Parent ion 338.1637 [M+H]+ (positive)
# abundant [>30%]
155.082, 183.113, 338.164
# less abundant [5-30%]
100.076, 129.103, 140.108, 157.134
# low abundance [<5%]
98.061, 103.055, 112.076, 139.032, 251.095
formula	C17H24ClN3O2
fragments	183.113 C9H15N2O2+; 157.134 C8H17N2O+; 155.082 C7H11N2O2+; 140.108 C8H14NO+; 129.103 C6H13N2O+
diagnostic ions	100.076 = methylene-morpholinium
groups	tertiary amine, urea, benzene ring, morpholine, pyrrolidine, aryl chloride
smiles	c1cc(Cl)cc(CCNC(=O)N2CCC(N3CCOCC3)C2)c1
instrument	Bruker timsTOF Pro 2
collision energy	20/40/60 eV combined
ccs	169.2
